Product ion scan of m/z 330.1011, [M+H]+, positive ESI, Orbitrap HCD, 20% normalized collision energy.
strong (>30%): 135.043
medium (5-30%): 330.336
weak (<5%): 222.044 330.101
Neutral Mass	329.0946
Candidate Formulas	C9H18Cl2FN7O (+1.3 ppm), C10H15F4N5OS (+1.5 ppm), C15H15N5O2S (-2.5 ppm), C8H17F5N3O3P (+3.2 ppm); 31 CHNOPSFCl formulas within 5 ppm
Formula	C15H15N5O2S
Fragments	135.043 C8H7O2+
Smiles	CCn1nnc2c(SCC(=O)c3ccc(OC)cc3)ncnc21
